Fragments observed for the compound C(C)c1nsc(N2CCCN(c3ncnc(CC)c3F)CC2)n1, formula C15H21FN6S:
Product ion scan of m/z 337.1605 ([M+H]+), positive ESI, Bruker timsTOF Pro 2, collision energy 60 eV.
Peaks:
INTERMEDIATE (5-30%): m/z 168.0931 142.0443 141.0824 139.0540 126.0589 125.0512
DOMINANT (>30%): m/z 154.0777 113.0172
